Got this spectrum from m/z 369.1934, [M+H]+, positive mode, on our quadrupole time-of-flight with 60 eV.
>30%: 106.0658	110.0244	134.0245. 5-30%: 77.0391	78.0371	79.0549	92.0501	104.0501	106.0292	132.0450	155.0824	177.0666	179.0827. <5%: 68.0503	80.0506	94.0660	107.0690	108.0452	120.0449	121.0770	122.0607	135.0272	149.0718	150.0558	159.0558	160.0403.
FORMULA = C20H24N4O3
SMILES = CN(C)C(=O)c1ncoc1C1C2CC1N(C(=O)CCNc1ccccc1)C2
